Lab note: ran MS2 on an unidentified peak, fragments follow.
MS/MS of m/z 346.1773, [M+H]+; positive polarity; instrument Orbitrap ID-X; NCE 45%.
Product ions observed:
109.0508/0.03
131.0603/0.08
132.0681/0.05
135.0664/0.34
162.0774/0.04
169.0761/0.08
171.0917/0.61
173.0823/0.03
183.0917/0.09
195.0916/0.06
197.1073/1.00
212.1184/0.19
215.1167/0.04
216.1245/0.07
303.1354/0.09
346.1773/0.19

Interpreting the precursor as [M+H]+ gives M = 346.1773 - 1.0073, i.e. 345.1700 Da.
Filtering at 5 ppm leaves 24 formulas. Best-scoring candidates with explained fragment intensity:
C19H19N7 -0.5 ppm, 100%
C9H25FN7O4P +3.1 ppm, 77%
C18H23N3O4 +3.4 ppm, 77%
C16H20FN7O -3.8 ppm, 97%
The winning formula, C19H19N7, shows a -0.5 ppm deviation and RDBE 14.
Fragment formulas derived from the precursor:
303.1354 C17H15N6+, loss of C2H5N
216.1245 C11H14N5+, loss of C8H6N2
212.1184 C13H14N3+, loss of C6H6N4
197.1073 C13H13N2+, loss of C6H7N5
183.0917 C12H11N2+, loss of C7H9N5
171.0917 C11H11N2+, loss of C8H9N5
169.0761 C11H9N2+, loss of C8H11N5
135.0664 C6H7N4+, loss of C13H13N3
131.0603 C8H7N2+, loss of C11H13N5
Identified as 2-(1-{3-methyl-[1,2,4]triazolo[4,3-a]pyrazin-8-yl}piperidin-4-yl)-1,8-naphthyridine (C19H19N7); SMILES: Cc1nnc2c(N3CCC(c4ccc5cccnc5n4)CC3)nccn12
